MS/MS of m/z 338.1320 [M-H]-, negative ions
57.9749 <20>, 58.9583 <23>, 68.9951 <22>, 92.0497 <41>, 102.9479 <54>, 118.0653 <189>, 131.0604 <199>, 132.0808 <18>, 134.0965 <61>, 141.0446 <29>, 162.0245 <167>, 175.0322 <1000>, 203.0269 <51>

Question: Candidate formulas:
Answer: C8H21ClF3N7O2 (-1.4 ppm), C11H25N5O3S2 (-1.8 ppm), C17H23FNO3P (-2.0 ppm), C19H21N3OS (-3.7 ppm); 28 CHNOPSFCl formulas within 5 ppm
Question: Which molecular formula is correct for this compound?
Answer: C19H21N3OS
Question: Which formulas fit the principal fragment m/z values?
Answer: 203.0269 C10H7N2OS-; 175.0322 C9H7N2S-; 162.0245 C8H6N2S-; 134.0965 C9H12N-; 131.0604 C8H7N2-; 118.0653 C8H8N-; 92.0497 C6H6N-
Question: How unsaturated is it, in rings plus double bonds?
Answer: 11
Question: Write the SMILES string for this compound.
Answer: Cc1cccc2[nH]c(SCC(=O)N(c3ccccc3)C(C)C)nc12
Question: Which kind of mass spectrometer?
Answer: Orbitrap ID-X
Question: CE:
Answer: NCE 60%
